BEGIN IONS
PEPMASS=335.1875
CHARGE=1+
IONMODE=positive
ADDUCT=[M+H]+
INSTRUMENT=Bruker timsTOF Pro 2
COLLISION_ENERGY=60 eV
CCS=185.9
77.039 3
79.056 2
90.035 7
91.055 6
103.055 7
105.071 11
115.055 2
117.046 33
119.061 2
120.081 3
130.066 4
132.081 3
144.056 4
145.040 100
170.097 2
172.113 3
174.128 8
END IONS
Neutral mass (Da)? 334.1794
Precursor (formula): C20H23N4O+
Q: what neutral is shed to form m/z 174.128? C8H7N3O
From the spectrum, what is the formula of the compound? C20H22N4O
Substructure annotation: amide; tertiary amine; benzene ring; pyridine; pyrrolidine
Tentative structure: O=C(NC(CN1CCCC1)c1ccccc1)c1c[nH]c2ncccc12
Which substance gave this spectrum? N-[1-phenyl-2-(pyrrolidin-1-yl)ethyl]-1H-pyrrolo[2,3-b]pyridine-3-carboxamide
